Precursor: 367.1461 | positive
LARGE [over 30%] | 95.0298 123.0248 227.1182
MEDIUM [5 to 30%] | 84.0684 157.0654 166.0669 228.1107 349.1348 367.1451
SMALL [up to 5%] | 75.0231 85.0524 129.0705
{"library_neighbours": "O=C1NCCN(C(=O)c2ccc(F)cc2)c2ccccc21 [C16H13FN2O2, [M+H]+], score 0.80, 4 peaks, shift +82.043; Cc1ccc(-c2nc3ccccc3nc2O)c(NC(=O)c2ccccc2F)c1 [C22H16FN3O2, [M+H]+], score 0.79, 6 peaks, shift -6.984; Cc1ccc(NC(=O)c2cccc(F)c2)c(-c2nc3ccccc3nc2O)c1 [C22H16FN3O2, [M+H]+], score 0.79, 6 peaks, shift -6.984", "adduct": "[M+H]+", "neutral_mass": "366.1380", "formula": "C21H19FN2O3", "fragments": "349.1348 C21H18FN2O2+, 227.1182 C14H15N2O+, 166.0669 C9H9FNO+, 123.0248 C7H4FO+, 95.0298 C6H4F+, 85.0524 C4H7NO+, 84.0684 C4H8N2+, 75.0231 C6H3+", "neutral_losses": "H2O (water) to 349.1348", "smiles": "O=C(COc1ccc2ccccc2c1)NCCNC(=O)c1ccc(F)cc1", "instrument": "Bruker timsTOF Pro 2", "collision_energy": "stepped 20/40/60 eV", "ccs": "195.1"}
